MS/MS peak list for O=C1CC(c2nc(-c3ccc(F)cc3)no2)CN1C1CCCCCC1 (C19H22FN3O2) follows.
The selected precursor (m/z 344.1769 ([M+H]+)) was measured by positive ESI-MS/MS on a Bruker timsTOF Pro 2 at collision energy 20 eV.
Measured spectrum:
84.045 9 C4H6NO+
97.102 5 C7H13+
112.040 16
137.052 7 C7H6FN2+
203.062 3 C11H8FN2O+
219.057 2 C11H8FN2O2+
248.084 100 C12H11FN3O2+
344.177 73 C19H23FN3O2+
